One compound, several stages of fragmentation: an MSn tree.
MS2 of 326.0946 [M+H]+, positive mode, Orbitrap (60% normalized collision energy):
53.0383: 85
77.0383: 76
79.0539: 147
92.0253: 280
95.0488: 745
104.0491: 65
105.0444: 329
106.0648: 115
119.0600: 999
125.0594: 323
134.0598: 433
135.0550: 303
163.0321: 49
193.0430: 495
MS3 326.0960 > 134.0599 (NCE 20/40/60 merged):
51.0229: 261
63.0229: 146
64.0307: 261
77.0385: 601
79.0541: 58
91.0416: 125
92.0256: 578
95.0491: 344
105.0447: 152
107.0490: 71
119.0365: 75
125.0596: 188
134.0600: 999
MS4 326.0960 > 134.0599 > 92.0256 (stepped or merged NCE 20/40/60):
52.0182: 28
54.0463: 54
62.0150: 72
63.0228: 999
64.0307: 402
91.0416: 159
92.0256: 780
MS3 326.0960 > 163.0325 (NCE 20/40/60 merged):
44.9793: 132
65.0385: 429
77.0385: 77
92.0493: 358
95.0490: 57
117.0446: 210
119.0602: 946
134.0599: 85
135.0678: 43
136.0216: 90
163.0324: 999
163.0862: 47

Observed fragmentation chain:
C17H16N3O2S+ -(C9H8N2OS)-> C8H8NO+ -(C2H4N)-> C6H4O+
C17H16N3O2S+ -(C9H9NO2)-> C8H7N2S+
1. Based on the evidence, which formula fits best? C17H15N3O2S
2. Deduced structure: c1cc(OC)ccc1C=NN=C1SCC(=O)N1c1ccccc1
